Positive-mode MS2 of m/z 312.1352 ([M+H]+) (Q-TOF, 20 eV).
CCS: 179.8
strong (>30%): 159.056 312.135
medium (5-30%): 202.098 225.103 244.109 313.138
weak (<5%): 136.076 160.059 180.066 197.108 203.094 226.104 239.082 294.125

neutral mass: 311.1270
formula: C17H17N3O3
smiles: Cn1cnc2cc(C(=O)N3CCOC(c4ccco4)C3)ccc21
